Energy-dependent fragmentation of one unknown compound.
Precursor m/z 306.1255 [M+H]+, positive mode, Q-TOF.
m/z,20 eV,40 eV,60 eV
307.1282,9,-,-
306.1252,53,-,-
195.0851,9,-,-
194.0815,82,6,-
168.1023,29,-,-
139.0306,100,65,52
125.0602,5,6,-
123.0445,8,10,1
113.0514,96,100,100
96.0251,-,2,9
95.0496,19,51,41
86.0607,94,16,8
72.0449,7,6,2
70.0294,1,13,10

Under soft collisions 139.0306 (C6H4FN2O+) leads; under hard collisions 113.0514 (C5H6FN2+) leads.
formula: C15H16FN3O3
name: N-(3-fluoropyridin-4-yl)-3-(5-methylfuran-2-yl)morpholine-4-carboxamide
smiles: c1cc(NC(=O)N2CCOCC2c2ccc(C)o2)c(F)cn1
